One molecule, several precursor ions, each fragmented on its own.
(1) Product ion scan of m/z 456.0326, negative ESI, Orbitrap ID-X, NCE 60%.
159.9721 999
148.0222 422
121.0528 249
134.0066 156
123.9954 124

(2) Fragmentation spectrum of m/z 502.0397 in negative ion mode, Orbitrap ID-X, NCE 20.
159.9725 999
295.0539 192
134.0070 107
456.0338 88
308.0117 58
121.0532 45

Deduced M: 457.0399 from 456.0326 as [M-H]-, 457.0415 from 502.0397 as [M+HCOO]-.
formula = C22H17Cl2N3O2S
fragments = from the [M-H]- precursor, 159.9721 C6H4Cl2N-; 148.0222 C8H6NS-; 134.0066 C7H4NS-; 123.9954 C6H3ClN-
smiles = Cc1cc(OCc2nc3ccccc3s2)ccc1NC(=O)Nc1ccc(Cl)c(Cl)c1
name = diflapolin
